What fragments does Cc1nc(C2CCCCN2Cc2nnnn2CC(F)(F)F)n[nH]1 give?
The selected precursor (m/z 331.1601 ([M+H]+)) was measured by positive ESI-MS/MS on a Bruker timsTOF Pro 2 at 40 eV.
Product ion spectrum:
179.130:999[C9H15N4+] 136.087:291[C7H10N3+] 150.103:267[C8H12N3+] 137.032:68 96.081:58[C6H10N+] 148.088:52[C8H10N3+] 162.104:45[C9H12N3+] 82.065:43[C5H8N+] 98.072:32[C4H8N3+] 123.092:31[C7H11N2+] 84.056:20[C3H6N3+]
